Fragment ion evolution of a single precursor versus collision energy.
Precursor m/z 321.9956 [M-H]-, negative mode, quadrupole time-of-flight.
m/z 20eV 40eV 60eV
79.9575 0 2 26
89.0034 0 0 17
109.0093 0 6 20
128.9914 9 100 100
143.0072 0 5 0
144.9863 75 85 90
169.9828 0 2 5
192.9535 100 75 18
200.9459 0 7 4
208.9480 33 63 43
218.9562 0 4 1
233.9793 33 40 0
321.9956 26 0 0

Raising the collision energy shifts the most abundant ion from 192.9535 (C6H3ClFO2S-) to 128.9914 (C6H3ClF-).
fragments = 233.9793 C8H6ClFNO2S-; 192.9535 C6H3ClFO2S-; 128.9914 C6H3ClF-; 79.9575 O3S-
formula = C11H11ClFNO5S
smiles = OC(=O)C1COCCN1S(=O)(=O)c1ccc(F)c(Cl)c1
